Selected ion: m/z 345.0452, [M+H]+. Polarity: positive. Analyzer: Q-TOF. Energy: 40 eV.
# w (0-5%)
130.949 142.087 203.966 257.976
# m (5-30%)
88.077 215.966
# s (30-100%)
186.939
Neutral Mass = 344.0372
Formula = C13H17BrN2O4
Rdbe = 6
Name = 5-bromo-3-methyl-N-[3-(morpholin-4-yl)-3-oxopropyl]furan-2-carboxamide
Smiles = Cc1cc(Br)oc1C(=O)NCCC(=O)N1CCOCC1
